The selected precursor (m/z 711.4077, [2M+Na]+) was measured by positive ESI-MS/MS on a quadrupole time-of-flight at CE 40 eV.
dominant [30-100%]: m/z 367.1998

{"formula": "C20H28N2O3"}
